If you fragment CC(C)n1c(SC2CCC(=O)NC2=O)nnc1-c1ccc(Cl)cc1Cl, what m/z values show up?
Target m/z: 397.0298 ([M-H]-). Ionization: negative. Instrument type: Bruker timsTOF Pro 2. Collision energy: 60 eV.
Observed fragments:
70.9961 -- 31 <C3H3S->, 83.0619 -- 100, 98.9909 -- 60 <C4H3OS->, 114.0021 -- 67 <C4H4NOS->, 141.9980 -- 21 <C5H4NO2S->, 243.9491 -- 8 <C8H4Cl2N3S->, 243.9571 -- 5, 246.9967 -- 6
